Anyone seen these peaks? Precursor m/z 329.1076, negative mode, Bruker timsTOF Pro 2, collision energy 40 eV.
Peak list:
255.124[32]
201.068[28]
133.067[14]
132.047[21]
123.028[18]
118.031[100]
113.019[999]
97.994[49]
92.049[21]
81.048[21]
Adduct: [M-H]-
Precursor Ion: C16H17N4O2S-
Fragments: 118.031 C7H4NO-; 113.019 C4H5N2S-; 97.994 C3H2N2S-
Formula: C16H18N4O2S
Rdbe: 10
Groups: amide; thioether; benzene ring; imidazole
Smiles: Cn1ccnc1SCC(=O)Nc1cccc(C(=O)NC2CC2)c1
